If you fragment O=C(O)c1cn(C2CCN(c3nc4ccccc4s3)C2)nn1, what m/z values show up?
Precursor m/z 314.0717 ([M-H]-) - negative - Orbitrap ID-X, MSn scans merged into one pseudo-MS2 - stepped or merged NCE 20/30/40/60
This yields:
peaks <- data.frame(mzs = c(149.018, 148.010, 163.033, 134.007, 57.975, 270.083, 214.044),
  intensities = c(1000, 657, 655, 572, 298, 243, 135),
  assignment = c("C7H5N2S-", "C7H4N2S-", "C8H7N2S-", "C7H4NS-", NA, "C13H12N5S-", NA))
